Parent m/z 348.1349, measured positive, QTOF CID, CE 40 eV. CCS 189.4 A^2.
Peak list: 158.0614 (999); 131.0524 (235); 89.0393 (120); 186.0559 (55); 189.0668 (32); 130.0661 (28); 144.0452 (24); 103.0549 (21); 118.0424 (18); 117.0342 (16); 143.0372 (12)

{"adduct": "[M+H]+", "formula": "C20H17N3O3", "smiles": "COCc1ccc(-c2noc(-c3cc4ccccc4c(=O)n3C)n2)cc1"}
